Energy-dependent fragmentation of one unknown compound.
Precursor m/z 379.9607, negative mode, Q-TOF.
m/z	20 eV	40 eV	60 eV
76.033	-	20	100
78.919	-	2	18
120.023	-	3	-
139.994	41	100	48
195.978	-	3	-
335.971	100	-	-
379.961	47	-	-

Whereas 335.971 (C14H11BrNO2S-) is the most intense fragment under gentle conditions, 76.033 (C6H4-) prevails under harsh ones.
Which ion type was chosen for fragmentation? [M-H]-. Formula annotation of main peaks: 335.971 C14H11BrNO2S-, 139.994 C6H4O2S-, 78.919 Br-, 76.033 C6H4-. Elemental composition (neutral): C15H12BrNO4S. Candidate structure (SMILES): O=C(O)c1ccc(S(=O)(=O)N2CCc3cc(Br)ccc32)cc1.
